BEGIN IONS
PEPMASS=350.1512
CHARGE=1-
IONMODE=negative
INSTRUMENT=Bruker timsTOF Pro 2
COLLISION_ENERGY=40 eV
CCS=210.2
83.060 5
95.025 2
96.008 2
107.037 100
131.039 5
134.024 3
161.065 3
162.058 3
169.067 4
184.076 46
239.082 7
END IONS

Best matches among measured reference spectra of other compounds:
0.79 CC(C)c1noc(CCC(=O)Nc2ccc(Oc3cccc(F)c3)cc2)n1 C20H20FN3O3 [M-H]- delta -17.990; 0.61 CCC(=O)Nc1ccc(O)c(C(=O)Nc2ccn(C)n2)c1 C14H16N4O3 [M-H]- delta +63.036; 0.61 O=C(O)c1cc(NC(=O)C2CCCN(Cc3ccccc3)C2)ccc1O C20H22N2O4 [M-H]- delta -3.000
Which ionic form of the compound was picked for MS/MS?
[M-H]-
Which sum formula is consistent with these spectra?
C20H21N3O3
Suggested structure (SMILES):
CCCc1noc(CCC(=O)Nc2ccc(Oc3ccccc3)cc2)n1
